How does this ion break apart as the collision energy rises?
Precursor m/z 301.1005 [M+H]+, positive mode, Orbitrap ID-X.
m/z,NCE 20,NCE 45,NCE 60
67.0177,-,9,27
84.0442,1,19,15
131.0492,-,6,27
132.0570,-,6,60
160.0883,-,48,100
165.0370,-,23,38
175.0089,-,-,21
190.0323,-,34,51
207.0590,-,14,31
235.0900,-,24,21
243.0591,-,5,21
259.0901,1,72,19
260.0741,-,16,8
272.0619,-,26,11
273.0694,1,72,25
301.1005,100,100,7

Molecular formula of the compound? C16H16N2O2S. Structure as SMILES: CCOc1ccc(-c2c(C)sc3nc(=O)cc(C)n23)cc1.
